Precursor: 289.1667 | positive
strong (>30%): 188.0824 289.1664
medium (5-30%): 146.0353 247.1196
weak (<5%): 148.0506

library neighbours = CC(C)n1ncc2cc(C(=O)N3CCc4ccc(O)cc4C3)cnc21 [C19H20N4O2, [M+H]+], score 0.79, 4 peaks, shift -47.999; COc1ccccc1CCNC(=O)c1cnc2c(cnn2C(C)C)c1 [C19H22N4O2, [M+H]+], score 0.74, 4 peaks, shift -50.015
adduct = [M+H]+
formula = C15H20N4O2
fragments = 247.1196 C12H15N4O2+, 188.0824 C10H10N3O+, 146.0353 C7H4N3O+
neutral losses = C3H6 (propene) to 247.1196
smiles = CC(C)n1ncc2cc(C(=O)NCC3CCOC3)cnc21
instrument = Bruker timsTOF Pro 2
collision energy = 20 eV
ccs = 173.9
